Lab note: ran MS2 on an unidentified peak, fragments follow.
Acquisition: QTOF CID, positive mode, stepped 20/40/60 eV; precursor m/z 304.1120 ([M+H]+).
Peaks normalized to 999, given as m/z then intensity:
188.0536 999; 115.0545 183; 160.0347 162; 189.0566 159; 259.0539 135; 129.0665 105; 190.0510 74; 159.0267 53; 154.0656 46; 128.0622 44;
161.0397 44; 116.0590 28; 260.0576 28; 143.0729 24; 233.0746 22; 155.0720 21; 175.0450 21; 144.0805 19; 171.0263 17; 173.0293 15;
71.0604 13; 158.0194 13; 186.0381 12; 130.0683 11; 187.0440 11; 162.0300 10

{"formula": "C15H17N3O2S", "smiles": "c1cc(-c2cccc(NCC(=O)NC(=O)NCC)c2)cs1"}
